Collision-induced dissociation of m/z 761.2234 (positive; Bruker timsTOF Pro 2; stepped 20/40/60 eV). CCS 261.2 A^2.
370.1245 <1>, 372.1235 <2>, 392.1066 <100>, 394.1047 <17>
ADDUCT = [2M+Na]+
NEUTRAL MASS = 369.1165
FORMULA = C18H24ClNO3S
